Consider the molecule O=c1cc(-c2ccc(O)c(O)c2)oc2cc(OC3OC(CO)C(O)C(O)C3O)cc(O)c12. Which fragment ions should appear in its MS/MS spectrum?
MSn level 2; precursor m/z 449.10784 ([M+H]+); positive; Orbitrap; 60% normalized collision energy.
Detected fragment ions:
m/z,Intensität
135.04431,0.03
153.01845,0.10
287.05545,1.00
